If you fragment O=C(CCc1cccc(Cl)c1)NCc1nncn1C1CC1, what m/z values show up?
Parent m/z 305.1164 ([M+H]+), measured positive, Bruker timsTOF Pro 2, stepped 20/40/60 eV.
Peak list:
# major, > 30 %
305.117, 139.099
# moderate, 5–30 %
139.032, 122.072, 110.072, 103.055
# minor, ≤ 5 %
125.016, 97.052
Collision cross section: 163.1
